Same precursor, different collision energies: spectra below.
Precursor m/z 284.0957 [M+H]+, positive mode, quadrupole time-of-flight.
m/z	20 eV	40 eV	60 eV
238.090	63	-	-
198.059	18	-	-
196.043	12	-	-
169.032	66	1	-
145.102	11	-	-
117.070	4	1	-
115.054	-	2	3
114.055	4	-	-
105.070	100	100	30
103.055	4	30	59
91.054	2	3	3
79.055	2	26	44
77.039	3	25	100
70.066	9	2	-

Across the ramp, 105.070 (C8H9+) is the base peak at the low end and 77.039 (C6H5+) at the high end.
FORMULA	C13H17NO4S
SMILES	O=S(=O)(c1ccccc1CC)N(CC=C)CC(=O)O
